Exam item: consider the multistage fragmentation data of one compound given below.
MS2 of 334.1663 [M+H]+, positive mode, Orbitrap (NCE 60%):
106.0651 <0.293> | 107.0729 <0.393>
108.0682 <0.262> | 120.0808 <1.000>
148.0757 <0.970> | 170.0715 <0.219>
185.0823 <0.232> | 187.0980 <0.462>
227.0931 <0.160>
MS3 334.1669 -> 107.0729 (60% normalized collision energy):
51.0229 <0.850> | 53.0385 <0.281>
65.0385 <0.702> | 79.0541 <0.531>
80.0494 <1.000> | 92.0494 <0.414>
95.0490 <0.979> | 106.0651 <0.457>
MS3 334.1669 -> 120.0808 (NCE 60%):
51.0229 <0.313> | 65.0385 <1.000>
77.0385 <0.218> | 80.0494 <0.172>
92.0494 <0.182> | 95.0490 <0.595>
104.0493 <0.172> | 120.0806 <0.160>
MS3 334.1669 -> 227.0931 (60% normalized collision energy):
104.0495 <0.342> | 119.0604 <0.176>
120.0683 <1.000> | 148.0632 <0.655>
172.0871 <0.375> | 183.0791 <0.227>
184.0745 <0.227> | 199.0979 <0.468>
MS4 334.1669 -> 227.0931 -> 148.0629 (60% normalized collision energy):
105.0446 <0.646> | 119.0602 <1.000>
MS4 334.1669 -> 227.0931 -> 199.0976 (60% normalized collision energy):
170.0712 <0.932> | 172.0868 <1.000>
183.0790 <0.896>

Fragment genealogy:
C19H20N5O+ -(C12H11N4O)-> C7H9N+
C19H20N5O+ -(C11H10N4O)-> C8H10N+
C19H20N5O+ -(C7H9N)-> C12H11N4O+ -(C4H3N2)-> C8H8N2O+
C19H20N5O+ -(C7H9N)-> C12H11N4O+ -(CO)-> C11H11N4+
{"formula": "C19H19N5O", "smiles": "Cc1cncc(CCC(=O)Nc2ccc(Nc3ncccn3)cc2)c1"}
